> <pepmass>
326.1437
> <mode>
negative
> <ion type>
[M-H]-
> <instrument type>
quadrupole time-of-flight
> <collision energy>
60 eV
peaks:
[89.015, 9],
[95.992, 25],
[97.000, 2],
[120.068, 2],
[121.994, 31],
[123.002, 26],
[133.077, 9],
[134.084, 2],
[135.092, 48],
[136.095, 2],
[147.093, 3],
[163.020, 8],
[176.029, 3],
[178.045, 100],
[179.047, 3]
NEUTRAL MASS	327.1518
PRECURSOR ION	C17H20N5S-
FRAGMENTS	178.045 C8H8N3S-; 135.092 C8H11N2-; 133.077 C8H9N2-
FORMULA	C17H21N5S
RDBE	10
GROUPS	aniline nitrogen; pyrrolidine; thiophene; imidazole; pyrimidine
SMILES	CCc1nc(N2CCCC2c2nc(C)c(C)[nH]2)c2ccsc2n1
